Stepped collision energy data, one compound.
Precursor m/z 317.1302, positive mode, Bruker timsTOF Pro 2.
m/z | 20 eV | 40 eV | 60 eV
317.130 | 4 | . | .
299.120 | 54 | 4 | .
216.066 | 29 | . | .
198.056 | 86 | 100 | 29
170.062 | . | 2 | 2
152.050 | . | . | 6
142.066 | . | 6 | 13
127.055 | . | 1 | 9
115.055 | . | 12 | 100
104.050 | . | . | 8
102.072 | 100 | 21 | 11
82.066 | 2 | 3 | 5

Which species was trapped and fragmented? [M+H]+
Give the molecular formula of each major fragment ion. 299.120 C17H16FN2O2+; 102.072 C5H9FN+
Which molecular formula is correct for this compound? C17H17FN2O3
Report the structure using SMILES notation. FC1CC(CO)N(C(=O)c2ccc(-c3ccccc3)[nH]c2=O)C1
